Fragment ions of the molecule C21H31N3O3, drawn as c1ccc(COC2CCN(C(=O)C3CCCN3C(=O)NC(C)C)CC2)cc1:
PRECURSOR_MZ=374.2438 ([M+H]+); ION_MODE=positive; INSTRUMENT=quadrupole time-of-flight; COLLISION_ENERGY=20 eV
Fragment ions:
m/z & RA [%] & assignment \\
70.0663 & 3 & C4H8N+ \\
155.1187 & 24 & C8H15N2O+ \\
183.1135 & 27 & C9H15N2O2+ \\
192.1389 & 17 & C12H18NO+ \\
289.1916 & 100 & C17H25N2O2+ \\
315.1716 & 14 & C18H23N2O3+ \\
